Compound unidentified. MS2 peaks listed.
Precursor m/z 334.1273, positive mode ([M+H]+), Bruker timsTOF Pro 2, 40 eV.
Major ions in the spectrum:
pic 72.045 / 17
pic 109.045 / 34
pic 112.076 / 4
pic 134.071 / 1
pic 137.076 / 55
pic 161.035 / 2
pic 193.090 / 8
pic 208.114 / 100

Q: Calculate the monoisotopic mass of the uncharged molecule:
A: 333.1199
Q: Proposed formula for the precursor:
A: C18H21FNO2S+
Q: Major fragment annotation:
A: 208.114 C12H15FNO+, 193.090 C11H12FNO+, 137.076 C9H10F+, 112.076 C6H10NO+, 109.045 C7H6F+, 72.045 C3H6NO+
Q: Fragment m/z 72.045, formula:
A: C3H6NO+
Q: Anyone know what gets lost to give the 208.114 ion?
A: C6H6OS
Q: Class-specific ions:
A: 109.045 = fluorobenzyl
Q: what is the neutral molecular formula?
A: C18H20FNO2S
Q: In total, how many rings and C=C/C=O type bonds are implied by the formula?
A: 9
Q: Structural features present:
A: amide, benzene ring, aryl fluoride
Q: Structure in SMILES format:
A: CC(C)(C(=O)NCCS(=O)c1ccccc1)c1ccccc1F
Q: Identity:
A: N-[2-(benzenesulfinyl)ethyl]-2-(2-fluorophenyl)-2-methylpropanamide
